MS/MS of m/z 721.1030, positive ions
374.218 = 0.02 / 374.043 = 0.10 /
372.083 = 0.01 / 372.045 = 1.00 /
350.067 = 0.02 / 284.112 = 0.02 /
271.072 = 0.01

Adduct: [2M+Na]+
Formula: C15H15N3O3S2
Precursor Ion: C30H30N6NaO6S4+
Instrument: Bruker timsTOF Pro 2
Collision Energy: stepped 20/40/60 eV
